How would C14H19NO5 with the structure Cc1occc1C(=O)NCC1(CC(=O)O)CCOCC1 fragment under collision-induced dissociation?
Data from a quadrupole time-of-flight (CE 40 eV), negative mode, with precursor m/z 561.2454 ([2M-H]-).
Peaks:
dominant (> 30 %): 280.119 [C14H18NO5-]
intermediate (5–30 %): 236.130 [C13H18NO3-]
minor (≤ 5 %): 262.109 [C14H16NO4-]
